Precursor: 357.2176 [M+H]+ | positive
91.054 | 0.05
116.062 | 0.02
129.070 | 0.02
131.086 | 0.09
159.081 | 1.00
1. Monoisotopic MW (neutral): 356.2100
2. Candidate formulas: C21H28N2O3 (+0.9 ppm), C12H33N6O2PS (-5.6 ppm), C16H34F2N2S2 (-7.9 ppm), C18H32N2O3S (-8.5 ppm), C18H29F5O (-9.9 ppm); 41 CHNOPSFCl formulas within 10 ppm
3. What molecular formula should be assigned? C21H28N2O3
4. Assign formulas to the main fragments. 159.081 C11H11O+; 131.086 C10H11+; 91.054 C7H7+
5. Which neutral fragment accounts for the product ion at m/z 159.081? C10H18N2O2
6. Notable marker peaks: 91.054 = benzyl/tropylium
7. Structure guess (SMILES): NC(=O)C1CCOC1C1CCN(C(=O)c2ccc3c(c2)CCCC3)CC1
8. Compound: (2R,3S)-2-[1-(5,6,7,8-tetrahydronaphthalene-2-carbonyl)piperidin-4-yl]oxolane-3-carboxamide
9. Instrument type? Bruker timsTOF Pro 2
10. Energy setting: 40 eV
11. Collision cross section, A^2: 192.5
